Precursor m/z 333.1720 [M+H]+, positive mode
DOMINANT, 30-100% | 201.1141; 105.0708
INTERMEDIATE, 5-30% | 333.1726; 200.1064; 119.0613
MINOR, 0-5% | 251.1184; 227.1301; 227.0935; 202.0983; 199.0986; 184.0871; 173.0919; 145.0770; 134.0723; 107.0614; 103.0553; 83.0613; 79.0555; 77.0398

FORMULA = C20H20N4O
FRAGMENTS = 227.0935 C12H11N4O+, 201.1141 C11H13N4+, 105.0708 C8H9+
DIAGNOSTIC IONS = 77.0398 = phenyl
NAME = (2S)-N-[3-(3-cyclopropyl-1H-1,2,4-triazol-5-yl)phenyl]-2-phenylpropanamide
SMILES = CC(C(=O)Nc1cccc(-c2nc(C3CC3)n[nH]2)c1)c1ccccc1
INSTRUMENT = Bruker timsTOF Pro 2
COLLISION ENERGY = 40 eV
CCS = 192.3
